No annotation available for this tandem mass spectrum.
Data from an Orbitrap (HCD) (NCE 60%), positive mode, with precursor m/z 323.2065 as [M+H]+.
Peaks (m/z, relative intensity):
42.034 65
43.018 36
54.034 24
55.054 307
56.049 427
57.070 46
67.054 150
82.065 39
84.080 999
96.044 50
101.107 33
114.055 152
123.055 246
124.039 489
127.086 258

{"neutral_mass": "322.2005", "formula": "C16H26N4O3", "smiles": "Cc1cc(CC(=O)NC2CCN(C(=O)NC(C)(C)C)CC2)no1"}
